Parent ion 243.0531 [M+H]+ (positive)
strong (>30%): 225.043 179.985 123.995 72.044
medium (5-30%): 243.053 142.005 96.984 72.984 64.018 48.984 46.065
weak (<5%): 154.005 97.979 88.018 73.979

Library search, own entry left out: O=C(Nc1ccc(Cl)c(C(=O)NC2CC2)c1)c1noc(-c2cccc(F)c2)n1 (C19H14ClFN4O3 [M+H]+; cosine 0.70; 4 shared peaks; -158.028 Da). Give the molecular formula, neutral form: C10H11ClN2O3. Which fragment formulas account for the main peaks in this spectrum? 225.043 C10H10ClN2O2+, 179.985 C8H3ClNO2+, 123.995 C6H3ClN+. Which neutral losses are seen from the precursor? H2O (water) to 225.043. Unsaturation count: 6. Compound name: 2-chloro-5-[(dimethylcarbamoyl)amino]benzoic acid. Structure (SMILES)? CN(C)C(=O)Nc1ccc(Cl)c(C(=O)O)c1. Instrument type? Orbitrap ID-X, MSn scans merged into one pseudo-MS2. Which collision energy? merged NCE 20/30/40/60.
